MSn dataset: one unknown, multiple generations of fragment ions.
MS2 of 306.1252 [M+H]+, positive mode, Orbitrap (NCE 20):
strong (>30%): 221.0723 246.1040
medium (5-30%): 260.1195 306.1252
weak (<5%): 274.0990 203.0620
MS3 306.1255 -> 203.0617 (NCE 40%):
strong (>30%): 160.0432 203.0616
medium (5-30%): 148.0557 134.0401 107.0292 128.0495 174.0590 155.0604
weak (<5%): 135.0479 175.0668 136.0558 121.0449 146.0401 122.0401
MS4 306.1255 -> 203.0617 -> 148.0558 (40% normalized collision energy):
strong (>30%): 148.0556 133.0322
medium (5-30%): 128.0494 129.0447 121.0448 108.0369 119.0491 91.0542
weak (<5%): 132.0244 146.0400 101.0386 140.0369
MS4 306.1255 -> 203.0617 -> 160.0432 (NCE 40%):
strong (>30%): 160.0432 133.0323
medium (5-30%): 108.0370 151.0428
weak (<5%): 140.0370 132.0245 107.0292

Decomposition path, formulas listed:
C15H17FN3O3+ -(C4H9NO2)-> C11H8FN2O+ -(C2HNO)-> C9H7FN+
C15H17FN3O3+ -(C4H9NO2)-> C11H8FN2O+ -(C2H3O)-> C9H5FN2+
{"formula": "C15H16FN3O3", "smiles": "COC(=O)C(C)NC(=O)c1cc(C)n(-c2cccc(F)c2)n1"}
